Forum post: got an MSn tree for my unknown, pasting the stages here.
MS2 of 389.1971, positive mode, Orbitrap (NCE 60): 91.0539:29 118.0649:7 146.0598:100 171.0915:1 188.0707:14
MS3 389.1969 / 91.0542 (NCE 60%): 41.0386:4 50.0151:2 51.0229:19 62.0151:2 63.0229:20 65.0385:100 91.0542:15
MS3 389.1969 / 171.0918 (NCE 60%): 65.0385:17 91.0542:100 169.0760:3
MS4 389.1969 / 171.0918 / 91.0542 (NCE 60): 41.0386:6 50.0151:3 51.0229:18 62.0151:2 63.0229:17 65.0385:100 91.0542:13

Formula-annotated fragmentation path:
C23H25N4O2+, minus C16H18N4O2 gives C7H7+
C23H25N4O2+, minus C12H14N2O2 gives C11H11N2+, minus C4H4N2 gives C7H7+
Q: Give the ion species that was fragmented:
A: [M+H]+
Q: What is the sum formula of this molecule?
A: C23H24N4O2
Q: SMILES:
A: CC(=O)N1CCc2cc(C(=O)N(C)Cc3nccn3Cc3ccccc3)ccc21
